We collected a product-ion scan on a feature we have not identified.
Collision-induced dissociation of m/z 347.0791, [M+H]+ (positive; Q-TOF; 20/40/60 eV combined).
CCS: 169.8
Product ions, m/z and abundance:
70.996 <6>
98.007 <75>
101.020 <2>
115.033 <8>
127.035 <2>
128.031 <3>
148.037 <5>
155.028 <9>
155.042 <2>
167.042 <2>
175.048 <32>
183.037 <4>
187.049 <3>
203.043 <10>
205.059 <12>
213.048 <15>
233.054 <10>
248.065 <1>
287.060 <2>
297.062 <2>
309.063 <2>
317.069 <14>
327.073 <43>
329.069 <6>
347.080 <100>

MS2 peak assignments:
327.073 C13H13F2N4O2S+, 317.069 C12H12F3N4OS+, 205.059 C8H8F3N2O+, 203.043 C8H6F3N2O+, 175.048 C7H6F3N2+
Based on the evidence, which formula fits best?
C13H13F3N4O2S
Total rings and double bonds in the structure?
8
Which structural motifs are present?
amide, pyrazole, thiazole, trifluoromethyl
2D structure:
O=C(Cn1nc(C(F)(F)F)c2c1CCOC2)NCc1cscn1
